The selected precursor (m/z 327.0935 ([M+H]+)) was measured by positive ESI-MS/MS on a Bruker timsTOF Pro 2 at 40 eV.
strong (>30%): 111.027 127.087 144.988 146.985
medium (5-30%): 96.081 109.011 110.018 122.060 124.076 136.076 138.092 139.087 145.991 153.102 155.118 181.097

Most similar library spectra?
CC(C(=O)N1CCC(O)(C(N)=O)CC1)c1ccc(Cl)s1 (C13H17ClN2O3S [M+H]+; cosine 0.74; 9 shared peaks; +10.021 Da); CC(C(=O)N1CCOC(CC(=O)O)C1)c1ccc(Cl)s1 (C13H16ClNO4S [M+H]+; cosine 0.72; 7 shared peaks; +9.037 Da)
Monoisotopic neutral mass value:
326.0856
Molecular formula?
C15H19ClN2O2S
Assigned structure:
CC(C(=O)N1CCCC2(CNC(=O)C2)C1)c1ccc(Cl)s1
